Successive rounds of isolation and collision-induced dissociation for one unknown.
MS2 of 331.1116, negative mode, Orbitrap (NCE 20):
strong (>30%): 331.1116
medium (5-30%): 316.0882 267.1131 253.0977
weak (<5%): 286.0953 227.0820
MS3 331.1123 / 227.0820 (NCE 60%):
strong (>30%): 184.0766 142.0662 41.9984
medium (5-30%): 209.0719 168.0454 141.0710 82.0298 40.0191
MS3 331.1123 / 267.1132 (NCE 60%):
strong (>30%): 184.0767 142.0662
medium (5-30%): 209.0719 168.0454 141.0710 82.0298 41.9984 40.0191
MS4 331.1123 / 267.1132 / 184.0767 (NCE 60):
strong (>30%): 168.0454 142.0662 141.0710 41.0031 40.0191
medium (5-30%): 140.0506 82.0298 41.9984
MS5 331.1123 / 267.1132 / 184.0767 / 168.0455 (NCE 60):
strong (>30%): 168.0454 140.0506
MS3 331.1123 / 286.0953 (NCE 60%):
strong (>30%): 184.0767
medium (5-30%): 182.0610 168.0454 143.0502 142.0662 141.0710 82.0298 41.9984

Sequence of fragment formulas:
C17H19N2O3S-, minus C4H8OS gives C13H11N2O2-
C17H19N2O3S-, minus CH4OS gives C16H15N2O2-, minus C4H5NO gives C12H10NO-, minus CH4 gives C11H6NO-
Ion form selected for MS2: [M-H]-. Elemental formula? C17H20N2O3S. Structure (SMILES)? Cc1[nH]c(=O)c(C(=O)NC(C)C[S+](C)[O-])cc1-c1ccccc1.
